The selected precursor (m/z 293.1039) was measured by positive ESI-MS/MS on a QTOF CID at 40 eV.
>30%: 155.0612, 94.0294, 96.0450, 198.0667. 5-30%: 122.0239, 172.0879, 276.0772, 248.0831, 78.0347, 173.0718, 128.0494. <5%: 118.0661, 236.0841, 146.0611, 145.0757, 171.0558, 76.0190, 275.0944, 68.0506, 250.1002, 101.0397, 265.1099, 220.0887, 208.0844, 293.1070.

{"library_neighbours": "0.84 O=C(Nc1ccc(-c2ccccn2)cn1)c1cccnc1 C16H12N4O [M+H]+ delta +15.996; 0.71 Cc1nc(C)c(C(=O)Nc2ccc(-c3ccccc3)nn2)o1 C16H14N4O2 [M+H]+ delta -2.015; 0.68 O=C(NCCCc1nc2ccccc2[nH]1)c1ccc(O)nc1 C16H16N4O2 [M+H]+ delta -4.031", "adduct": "[M+H]+", "neutral_mass": "292.0960", "candidate_formulas": "C16H12N4O2 (+2.0 ppm), C12H20O6S (-4.9 ppm), C7H18ClFN4O5 (+5.6 ppm), C11H12F4N4O (+6.5 ppm), C10H17ClN4O4 (+9.6 ppm); 41 CHNOPSFCl formulas within 10 ppm", "formula": "C16H12N4O2", "fragments": "276.0772 C16H10N3O2+, 198.0667 C11H8N3O+, 172.0879 C10H10N3+, 155.0612 C10H7N2+, 122.0239 C6H4NO2+, 96.0450 C5H6NO+, 94.0294 C5H4NO+, 78.0347 C5H4N+", "smiles": "O=C(Nc1ccc(-c2ccccn2)cn1)c1cncc(O)c1"}
